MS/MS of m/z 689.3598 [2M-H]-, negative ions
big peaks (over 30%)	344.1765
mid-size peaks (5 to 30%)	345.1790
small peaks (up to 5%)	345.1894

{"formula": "C22H23N3O", "instrument": "Bruker timsTOF Pro 2", "collision_energy": "20 eV", "ccs": "264.8"}
